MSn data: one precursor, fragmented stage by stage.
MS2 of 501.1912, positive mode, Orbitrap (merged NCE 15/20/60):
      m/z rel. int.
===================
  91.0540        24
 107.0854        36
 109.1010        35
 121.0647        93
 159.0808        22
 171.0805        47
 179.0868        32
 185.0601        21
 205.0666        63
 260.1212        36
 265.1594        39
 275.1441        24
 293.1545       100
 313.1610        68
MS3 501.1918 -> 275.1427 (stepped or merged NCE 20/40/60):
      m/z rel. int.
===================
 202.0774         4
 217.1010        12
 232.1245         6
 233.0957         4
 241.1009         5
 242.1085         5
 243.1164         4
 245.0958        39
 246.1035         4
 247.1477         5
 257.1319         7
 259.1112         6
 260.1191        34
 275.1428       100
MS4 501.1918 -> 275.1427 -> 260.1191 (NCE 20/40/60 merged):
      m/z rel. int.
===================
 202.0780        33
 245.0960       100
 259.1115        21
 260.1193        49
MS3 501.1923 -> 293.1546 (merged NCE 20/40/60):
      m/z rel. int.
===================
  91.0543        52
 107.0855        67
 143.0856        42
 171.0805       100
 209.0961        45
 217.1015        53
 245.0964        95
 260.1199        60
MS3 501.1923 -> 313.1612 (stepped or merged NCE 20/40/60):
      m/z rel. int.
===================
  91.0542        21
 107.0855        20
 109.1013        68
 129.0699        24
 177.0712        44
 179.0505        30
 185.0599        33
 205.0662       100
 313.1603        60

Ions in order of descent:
C25H32F3O5S+ -(C8H9FO2S)-> C17H23F2O3+
Q: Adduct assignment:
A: [M+H]+
Q: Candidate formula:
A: C25H31F3O5S
Q: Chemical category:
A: Steroids and steroid derivatives / Steroid esters
Q: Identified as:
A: Fluticasone propionate
Q: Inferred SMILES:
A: CCC(=O)OC1(C(=O)SCF)C(C)CC2C3CC(F)C4=CC(=O)C=CC4(C)C3(F)C(O)CC21C
